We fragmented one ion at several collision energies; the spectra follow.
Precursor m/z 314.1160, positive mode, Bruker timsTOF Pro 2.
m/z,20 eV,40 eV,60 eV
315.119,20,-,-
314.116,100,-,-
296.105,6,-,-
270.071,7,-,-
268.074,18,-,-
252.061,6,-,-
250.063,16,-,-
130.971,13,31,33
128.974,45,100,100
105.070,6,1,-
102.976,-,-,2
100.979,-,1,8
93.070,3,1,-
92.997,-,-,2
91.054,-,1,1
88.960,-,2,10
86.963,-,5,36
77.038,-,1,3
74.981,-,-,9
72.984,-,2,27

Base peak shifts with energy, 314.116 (C15H21ClNO4+) first, then 128.974 (C5H2ClO2+) at the top of the ramp.
{"adduct": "[M+H]+", "fragments": "268.074 C13H15ClNO3+, 250.063 C13H13ClNO2+, 128.974 C5H2ClO2+, 72.984 C3H2Cl+", "formula": "C15H20ClNO4", "smiles": "CCOC1CC(O)C12CCN(C(=O)c1ccoc1Cl)CC2"}
